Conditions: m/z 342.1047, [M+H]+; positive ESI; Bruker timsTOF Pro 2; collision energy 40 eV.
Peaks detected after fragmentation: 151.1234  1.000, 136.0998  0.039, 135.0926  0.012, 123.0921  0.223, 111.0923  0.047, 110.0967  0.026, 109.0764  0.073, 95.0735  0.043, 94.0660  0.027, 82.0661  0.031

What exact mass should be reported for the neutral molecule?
341.0965
Precursor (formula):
C15H21ClN3O2S+
Give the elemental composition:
C15H20ClN3O2S
Which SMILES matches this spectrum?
Cc1nn(C)c(C)c1CC(C)NS(=O)(=O)c1ccc(Cl)cc1
